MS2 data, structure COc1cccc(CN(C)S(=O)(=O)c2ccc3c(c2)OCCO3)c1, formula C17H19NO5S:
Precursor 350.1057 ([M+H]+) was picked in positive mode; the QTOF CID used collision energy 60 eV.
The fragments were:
121.065[100] <C8H9O+>
91.055[81] <C7H7+>
77.039[18] <C6H5+>
78.047[13] <C6H6+>
106.042[11] <C7H6O+>
